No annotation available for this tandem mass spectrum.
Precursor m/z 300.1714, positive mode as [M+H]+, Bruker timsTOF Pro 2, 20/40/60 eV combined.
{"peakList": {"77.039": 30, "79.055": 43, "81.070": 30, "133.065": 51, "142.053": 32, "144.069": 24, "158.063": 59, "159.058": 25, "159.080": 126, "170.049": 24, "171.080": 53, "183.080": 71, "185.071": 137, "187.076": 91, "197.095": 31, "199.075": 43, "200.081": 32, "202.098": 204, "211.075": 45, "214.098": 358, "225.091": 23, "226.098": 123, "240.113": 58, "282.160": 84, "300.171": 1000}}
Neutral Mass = 299.1634
Fragments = 282.160 C17H20N3O+; 226.098 C13H12N3O+; 214.098 C12H12N3O+; 202.098 C11H12N3O+; 185.071 C11H9N2O+
Diagnostic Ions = 77.039 = phenyl
Formula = C17H21N3O2
Rdbe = 9
Groups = alcohol, methoxy, aniline nitrogen, benzene ring, pyrimidine
Smiles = C=CCC(CO)CNc1nccc(-c2ccc(OC)cc2)n1
